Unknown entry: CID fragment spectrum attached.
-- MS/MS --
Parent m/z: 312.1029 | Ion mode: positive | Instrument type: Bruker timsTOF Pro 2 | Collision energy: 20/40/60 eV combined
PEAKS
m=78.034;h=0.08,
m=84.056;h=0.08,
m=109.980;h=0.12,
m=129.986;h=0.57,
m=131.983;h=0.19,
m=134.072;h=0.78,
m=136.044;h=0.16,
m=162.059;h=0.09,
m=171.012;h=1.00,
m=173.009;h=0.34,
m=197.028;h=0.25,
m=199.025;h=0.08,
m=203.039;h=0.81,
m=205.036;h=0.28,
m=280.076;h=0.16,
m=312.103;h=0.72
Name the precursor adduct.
[M+H]+
Q: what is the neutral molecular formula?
C13H15ClFN5O
Annotated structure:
COC1CC(c2nc(C)n[nH]2)N(c2ncc(Cl)cc2F)C1
